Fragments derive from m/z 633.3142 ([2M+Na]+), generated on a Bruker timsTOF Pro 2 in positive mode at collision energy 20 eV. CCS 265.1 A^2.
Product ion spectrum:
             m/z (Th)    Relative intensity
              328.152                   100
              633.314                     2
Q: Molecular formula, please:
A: C17H23NO4
